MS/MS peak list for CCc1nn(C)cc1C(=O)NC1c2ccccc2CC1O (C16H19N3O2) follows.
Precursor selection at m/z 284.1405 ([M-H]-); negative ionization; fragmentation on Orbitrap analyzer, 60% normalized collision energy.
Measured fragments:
m/z=41.9981 ab=1.00 | m/z=44.9977 ab=0.13 | m/z=128.0500 ab=0.12 | m/z=156.0452 ab=0.09
